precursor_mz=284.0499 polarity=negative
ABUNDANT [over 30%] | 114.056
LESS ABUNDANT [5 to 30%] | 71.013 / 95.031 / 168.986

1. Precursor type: [M-H]-
2. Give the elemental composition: C13H13ClFNO3
3. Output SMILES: O=C(Cc1ccc(F)cc1Cl)NC1CC(C(=O)O)C1
4. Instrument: Bruker timsTOF Pro 2
5. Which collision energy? 60 eV
6. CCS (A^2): 162.8
